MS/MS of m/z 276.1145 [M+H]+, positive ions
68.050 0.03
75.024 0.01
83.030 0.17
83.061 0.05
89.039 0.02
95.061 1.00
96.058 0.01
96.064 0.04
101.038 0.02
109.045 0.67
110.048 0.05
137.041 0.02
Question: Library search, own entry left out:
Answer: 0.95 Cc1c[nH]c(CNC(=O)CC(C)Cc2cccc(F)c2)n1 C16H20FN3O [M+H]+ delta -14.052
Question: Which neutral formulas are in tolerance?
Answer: C14H14FN3O2 (+0.8 ppm), C16H18ClNO (-1.7 ppm), C12H13F4N3 (+9.7 ppm); 24 CHNOPSFCl formulas within 10 ppm
Question: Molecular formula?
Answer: C14H14FN3O2
Question: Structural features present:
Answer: amide; benzene ring; pyrazole; aryl fluoride
Question: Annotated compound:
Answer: 5-fluoro-N-[(1-methyl-1H-pyrazol-4-yl)methyl]-2,3-dihydro-1-benzofuran-2-carboxamide
Question: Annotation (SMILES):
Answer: Cn1cc(CNC(=O)C2Cc3cc(F)ccc3O2)cn1
Question: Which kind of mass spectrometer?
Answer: Bruker timsTOF Pro 2
Question: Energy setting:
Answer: 60 eV
Question: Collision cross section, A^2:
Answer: 166.2
